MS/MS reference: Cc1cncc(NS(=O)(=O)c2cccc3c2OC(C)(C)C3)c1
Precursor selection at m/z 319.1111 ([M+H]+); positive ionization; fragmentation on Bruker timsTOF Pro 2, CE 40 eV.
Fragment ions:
strong (>30%): 109.0766
medium (5-30%): 80.0503 81.0579 108.0690
weak (<5%): 82.0658 91.0547 119.0862
CCS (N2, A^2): 174.9
